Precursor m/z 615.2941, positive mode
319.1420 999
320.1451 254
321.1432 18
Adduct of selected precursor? [2M+Na]+
So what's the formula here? C18H20N2O2
Which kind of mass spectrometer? Bruker timsTOF Pro 2
Collision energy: 40 eV
CCS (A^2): 267.8
